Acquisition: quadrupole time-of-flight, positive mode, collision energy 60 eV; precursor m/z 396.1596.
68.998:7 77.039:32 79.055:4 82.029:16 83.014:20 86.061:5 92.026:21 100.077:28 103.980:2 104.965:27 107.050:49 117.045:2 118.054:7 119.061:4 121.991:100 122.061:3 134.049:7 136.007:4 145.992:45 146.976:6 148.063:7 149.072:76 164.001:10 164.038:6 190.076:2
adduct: [M+H]+
formula: C18H25N3O5S
diagnostic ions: 77.039 = phenyl
name: 2-{[3-(3-methoxyphenyl)-1,2,4-oxadiazol-5-yl]methanesulfonyl}-N,N-bis(propan-2-yl)acetamide
smiles: COc1cccc(-c2noc(CS(=O)(=O)CC(=O)N(C(C)C)C(C)C)n2)c1
